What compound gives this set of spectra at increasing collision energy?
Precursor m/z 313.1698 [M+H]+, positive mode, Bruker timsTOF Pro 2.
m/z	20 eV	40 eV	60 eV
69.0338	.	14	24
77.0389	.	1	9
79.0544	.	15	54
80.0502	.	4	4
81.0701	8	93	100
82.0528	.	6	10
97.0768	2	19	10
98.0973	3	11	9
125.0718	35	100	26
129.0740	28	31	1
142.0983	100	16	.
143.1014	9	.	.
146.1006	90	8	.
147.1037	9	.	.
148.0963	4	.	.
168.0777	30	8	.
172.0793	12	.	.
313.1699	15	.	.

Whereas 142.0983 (C6H12N3O+) is the most intense fragment under gentle conditions, 81.0701 (C6H9+) prevails under harsh ones.
FRAGMENTS: 172.0793 C8H14NOS+, 168.0777 C7H10N3O2+, 146.1006 C7H16NS+, 142.0983 C6H12N3O+, 129.0740 C7H13S+, 125.0718 C6H9N2O+, 98.0973 C6H12N+, 97.0768 C5H9N2+
FORMULA: C14H24N4O2S
SMILES: CSC1CCCCC1NC(=O)NCCCc1nc(C)no1
